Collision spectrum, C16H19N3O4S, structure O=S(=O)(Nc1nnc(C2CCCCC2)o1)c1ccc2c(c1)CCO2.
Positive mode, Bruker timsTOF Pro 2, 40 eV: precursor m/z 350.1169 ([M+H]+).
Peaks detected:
5-30%: [91.0551 [C7H7+], 147.0562 [C8H7N2O+]]
above 30% of base peak: [119.0497 [C8H7O+], 135.0449, 183.0117 [C8H7O3S+]]
CCS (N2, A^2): 185.2
